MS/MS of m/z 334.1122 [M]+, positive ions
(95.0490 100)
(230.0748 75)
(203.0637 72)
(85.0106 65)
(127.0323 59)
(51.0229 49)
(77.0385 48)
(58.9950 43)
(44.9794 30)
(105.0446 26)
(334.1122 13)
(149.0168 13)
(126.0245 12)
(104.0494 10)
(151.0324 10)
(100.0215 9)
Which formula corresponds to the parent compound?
C18H16N5S+
Determine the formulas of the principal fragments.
100.0215 C4H6NS+, 77.0385 C6H5+
Do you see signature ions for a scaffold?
77.0385 = phenyl
Molecular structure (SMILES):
n1c(-c2ccccc2)nn(-c2ccccc2)[n+]1-c1nc(C)c(C)s1
Name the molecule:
Thiazolyl Blue cation
Which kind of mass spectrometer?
Orbitrap ID-X, MSn scans merged into one pseudo-MS2
Energy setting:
merged NCE 20/30/40/60
